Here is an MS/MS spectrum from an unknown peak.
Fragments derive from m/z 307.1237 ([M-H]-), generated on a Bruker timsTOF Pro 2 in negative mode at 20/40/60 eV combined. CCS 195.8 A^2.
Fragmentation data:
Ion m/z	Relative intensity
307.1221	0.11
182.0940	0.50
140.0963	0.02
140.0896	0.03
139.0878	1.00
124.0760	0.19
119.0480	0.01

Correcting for [M-H]-, the parent compound comes out at 307.1237 + 1.0073 = 308.1310 Da.
formula_candidates=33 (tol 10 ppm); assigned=C14H20N4O2S; error=+0.9 ppm; rdbe=7
Key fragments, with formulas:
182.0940 C8H12N3O2-, loss of C6H7NS
139.0878 C7H11N2O-, loss of C7H8N2OS
124.0760 C7H10NO-, loss of C7H9N3OS
Final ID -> CC(CNC(=O)Nc1cc(C(C)(C)C)on1)c1nccs1 | C14H20N4O2S
